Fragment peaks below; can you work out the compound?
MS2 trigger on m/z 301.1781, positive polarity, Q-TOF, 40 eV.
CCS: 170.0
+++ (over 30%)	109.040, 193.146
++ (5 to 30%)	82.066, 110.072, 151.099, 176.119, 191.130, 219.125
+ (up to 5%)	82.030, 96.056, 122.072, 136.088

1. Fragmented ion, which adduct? [M+H]+
2. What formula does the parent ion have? C15H21N6O+
3. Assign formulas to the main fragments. 219.125 C11H15N4O+, 193.146 C10H17N4+, 191.130 C10H15N4+, 176.119 C10H14N3+, 151.099 C7H11N4+, 110.072 C5H8N3+, 109.040 C5H5N2O+, 82.066 C5H8N+
4. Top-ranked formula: C15H20N6O
5. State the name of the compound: 4-(4-cyclopropyl-4H-1,2,4-triazol-3-yl)-1-(5-methyl-1H-pyrazole-4-carbonyl)piperidine
6. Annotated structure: C1CC(c2nncn2C2CC2)CCN1C(=O)c1cn[nH]c1C
